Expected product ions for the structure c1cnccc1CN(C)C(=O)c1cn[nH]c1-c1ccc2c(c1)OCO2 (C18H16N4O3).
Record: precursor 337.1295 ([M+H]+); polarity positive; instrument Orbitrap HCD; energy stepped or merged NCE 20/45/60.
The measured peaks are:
minor (below 5%) at m/z 44.0494 [C2H6N+] 68.0493 93.0571 [C6H7N+] 104.0493 [C7H6N+] 107.0602 [C6H7N2+] 108.0679 [C6H8N2+] 122.0836 [C7H10N2+].
moderate (5-30%) at m/z 94.0649 [C6H8N+] 123.0914 [C7H11N2+] 185.0343 [C10H5N2O2+] 203.0449 [C10H7N2O3+].
major (above 30% of base peak) at m/z 80.0493 [C5H6N+] 121.0757 [C7H9N2+] 157.0394 [C9H5N2O+] 215.0450 [C11H7N2O3+] 337.1291 [C18H17N4O3+].
